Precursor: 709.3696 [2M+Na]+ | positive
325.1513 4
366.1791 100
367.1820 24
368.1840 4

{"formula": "C19H25N3O3", "instrument": "Bruker timsTOF Pro 2", "collision_energy": "20/40/60 eV combined", "ccs": "283.2"}
